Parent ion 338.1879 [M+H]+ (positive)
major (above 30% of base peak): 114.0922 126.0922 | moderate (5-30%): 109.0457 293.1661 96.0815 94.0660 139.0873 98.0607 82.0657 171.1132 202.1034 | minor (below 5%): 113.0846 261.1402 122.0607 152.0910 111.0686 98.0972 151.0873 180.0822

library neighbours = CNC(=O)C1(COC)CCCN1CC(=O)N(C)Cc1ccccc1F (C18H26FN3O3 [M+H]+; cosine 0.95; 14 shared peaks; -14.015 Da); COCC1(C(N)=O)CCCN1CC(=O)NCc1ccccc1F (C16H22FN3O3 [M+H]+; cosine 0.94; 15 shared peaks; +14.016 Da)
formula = C17H24FN3O3
fragments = 126.0922 C7H12NO+; 114.0922 C6H12NO+; 109.0457 C7H6F+
groups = amide; methoxy; tertiary amine; benzene ring; pyrrolidine; aryl fluoride
smiles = COCC1(C(N)=O)CCCN1CC(=O)N(C)Cc1ccccc1F
instrument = Bruker timsTOF Pro 2
collision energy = 40 eV
ccs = 176.9
